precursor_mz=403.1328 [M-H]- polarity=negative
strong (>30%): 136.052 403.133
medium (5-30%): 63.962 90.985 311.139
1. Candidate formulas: C16H28F3O4PS (+0.7 ppm), C20H24N2O5S (-1.3 ppm), C11H23F3N8OS2 (+3.1 ppm), C15H27F3N2O3S2 (-3.6 ppm); 80 CHNOPSFCl formulas within 5 ppm
2. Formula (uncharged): C20H24N2O5S
3. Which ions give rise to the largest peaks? 136.052 C8H8O2-; 90.985 C2H3O2S-; 63.962 O2S-
4. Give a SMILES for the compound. COc1ccc(CC(=O)Nc2cc(N3CCCS3(=O)=O)ccc2C)cc1OC
5. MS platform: Orbitrap ID-X
6. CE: NCE 30%
